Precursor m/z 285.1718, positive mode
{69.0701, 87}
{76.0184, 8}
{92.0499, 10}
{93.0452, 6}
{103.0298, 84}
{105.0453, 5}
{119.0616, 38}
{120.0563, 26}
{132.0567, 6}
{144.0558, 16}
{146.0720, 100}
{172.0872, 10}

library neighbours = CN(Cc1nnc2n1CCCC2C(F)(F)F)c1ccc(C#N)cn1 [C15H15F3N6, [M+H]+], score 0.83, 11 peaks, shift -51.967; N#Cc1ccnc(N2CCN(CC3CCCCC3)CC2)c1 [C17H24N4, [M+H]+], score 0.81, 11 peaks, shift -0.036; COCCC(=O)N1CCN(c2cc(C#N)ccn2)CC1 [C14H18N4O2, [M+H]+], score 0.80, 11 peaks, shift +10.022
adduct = [M+H]+
candidate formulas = C16H20N4O (+2.9 ppm), C12H25FO6 (+3.5 ppm), C16H28S2 (+4.5 ppm), C11H20F4N4 (+7.4 ppm), C9H17FN10 (+8.3 ppm); 16 CHNOPSFCl formulas within 10 ppm
formula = C16H20N4O
fragments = 172.0872 C10H10N3+, 146.0720 C8H8N3+, 144.0558 C8H6N3+, 120.0563 C6H6N3+, 119.0616 C7H7N2+, 103.0298 C6H3N2+, 92.0499 C6H6N+, 69.0701 C5H9+
groups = amide, nitrile, pyridine, piperazine
smiles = N#Cc1cccc(N2CCN(C(=O)C3CCCC3)CC2)n1
instrument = Bruker timsTOF Pro 2
collision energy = 60 eV
ccs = 172.1
